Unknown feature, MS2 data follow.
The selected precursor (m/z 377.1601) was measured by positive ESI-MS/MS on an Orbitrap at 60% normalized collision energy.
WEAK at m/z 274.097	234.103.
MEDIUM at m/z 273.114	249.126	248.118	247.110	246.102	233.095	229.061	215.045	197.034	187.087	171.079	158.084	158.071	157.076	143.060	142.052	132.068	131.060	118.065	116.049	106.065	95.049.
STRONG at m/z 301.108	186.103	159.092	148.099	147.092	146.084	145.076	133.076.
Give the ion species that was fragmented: [M+H]+. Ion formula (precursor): C21H21N4O3+. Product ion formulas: 159.092 C10H11N2+; 148.099 C9H12N2+; 147.092 C9H11N2+; 145.076 C9H9N2+; 133.076 C8H9N2+. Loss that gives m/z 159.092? C11H10N2O3. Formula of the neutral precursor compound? C21H20N4O3. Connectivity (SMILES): COC(=O)c1cc(C(=O)N2CCN(C)c3ccccc32)n(-c2ccccc2)n1.
